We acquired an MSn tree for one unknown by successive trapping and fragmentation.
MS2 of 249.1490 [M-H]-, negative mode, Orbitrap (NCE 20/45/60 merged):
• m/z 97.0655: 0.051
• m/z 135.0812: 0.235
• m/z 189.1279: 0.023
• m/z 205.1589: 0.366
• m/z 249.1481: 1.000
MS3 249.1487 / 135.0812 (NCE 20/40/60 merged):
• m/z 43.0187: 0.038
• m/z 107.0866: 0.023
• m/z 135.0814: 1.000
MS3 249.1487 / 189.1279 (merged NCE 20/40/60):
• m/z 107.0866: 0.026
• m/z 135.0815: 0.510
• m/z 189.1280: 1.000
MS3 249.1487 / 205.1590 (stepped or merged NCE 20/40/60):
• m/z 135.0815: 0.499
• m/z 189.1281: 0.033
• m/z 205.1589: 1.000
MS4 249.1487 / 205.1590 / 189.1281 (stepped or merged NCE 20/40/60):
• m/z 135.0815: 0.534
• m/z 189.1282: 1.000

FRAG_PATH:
C15H21O3-, minus C6H10O2 gives C9H11O-
C15H21O3-, minus C2H4O2 gives C13H17O-
C15H21O3-, minus CO2 gives C14H21O-, minus CH4 gives C13H17O-
formula	C15H22O3
class	Prenol lipids / Sesquiterpenoids
smiles	C1CC(C(=C)C(=O)O)C(O)C2C(=C)CCCC12C
